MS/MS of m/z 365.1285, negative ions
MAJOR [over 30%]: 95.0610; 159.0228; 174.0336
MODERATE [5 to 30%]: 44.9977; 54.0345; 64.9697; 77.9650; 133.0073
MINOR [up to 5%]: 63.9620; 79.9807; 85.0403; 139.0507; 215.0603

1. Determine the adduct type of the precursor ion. [M+HCOO]-
2. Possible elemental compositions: C15H20N4O2S (-1.2 ppm), C13H14F2N8 (-2.0 ppm), C7H19ClF2N8O2 (+4.8 ppm); 24 CHNOPSFCl formulas within 5 ppm
3. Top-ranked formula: C15H20N4O2S
4. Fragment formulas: 174.0336 C5H8N3O2S-; 159.0228 C5H7N2O2S-; 133.0073 C3H5N2O2S-; 95.0610 C5H7N2-; 79.9807 H2NO2S-; 77.9650 NO2S-; 64.9697 HO2S-; 54.0345 C3H4N-
5. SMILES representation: Cc1nn(C)cc1S(=O)(=O)NCC1Cc2ccccc2CN1
6. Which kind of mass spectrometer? Orbitrap ID-X
7. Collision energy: NCE 60
